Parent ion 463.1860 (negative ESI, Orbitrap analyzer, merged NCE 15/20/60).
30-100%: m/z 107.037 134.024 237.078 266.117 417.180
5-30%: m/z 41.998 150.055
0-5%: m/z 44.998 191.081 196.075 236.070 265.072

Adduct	[M+HCOO]-
Formula	C25H26N2O4
Smiles	c1ccc(CC(NC(=O)c2ccc(OC)cc2)C(=O)Nc2ccc(OCC)cc2)cc1
